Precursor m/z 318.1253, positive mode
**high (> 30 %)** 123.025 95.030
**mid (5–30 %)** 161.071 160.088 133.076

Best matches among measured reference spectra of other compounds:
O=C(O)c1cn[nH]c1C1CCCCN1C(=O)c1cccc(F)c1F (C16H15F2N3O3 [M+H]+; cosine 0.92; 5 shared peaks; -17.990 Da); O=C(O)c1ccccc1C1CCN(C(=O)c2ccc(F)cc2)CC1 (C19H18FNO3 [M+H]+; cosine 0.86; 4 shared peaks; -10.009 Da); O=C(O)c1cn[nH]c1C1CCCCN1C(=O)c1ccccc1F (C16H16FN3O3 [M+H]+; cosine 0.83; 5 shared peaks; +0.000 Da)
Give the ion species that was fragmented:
[M+H]+
Identify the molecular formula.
C16H16FN3O3
Fragmentation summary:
161.071 C9H9N2O+; 133.076 C8H9N2+; 123.025 C7H4FO+; 95.030 C6H4F+
RDBE:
10
What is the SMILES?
O=C(O)c1cn[nH]c1C1CCCCN1C(=O)c1cccc(F)c1
MS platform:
Bruker timsTOF Pro 2
Which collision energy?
40 eV
Collision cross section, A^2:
168.8
